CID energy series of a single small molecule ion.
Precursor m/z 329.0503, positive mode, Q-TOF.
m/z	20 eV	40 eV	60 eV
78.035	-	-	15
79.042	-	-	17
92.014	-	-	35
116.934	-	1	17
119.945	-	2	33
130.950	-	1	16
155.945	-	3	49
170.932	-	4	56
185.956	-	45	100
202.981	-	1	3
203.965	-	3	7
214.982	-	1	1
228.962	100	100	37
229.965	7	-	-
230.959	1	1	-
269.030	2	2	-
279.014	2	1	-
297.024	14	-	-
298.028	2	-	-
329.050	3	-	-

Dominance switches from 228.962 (C7H6BrN2O2+) to 185.956 (C6H5BrNO+) across the collision energy range.
Which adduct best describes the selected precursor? [M+H]+. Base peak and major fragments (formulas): 297.024 C12H14BrN2O2+, 228.962 C7H6BrN2O2+, 185.956 C6H5BrNO+, 170.932 C5H2BrNO+, 155.945 C5H3BrN+, 79.042 C5H5N+, 78.035 C5H4N+. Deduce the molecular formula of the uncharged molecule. C13H17BrN2O3. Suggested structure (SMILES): COc1cc(NC(=O)C(C)(OC)C2CC2)ncc1Br.
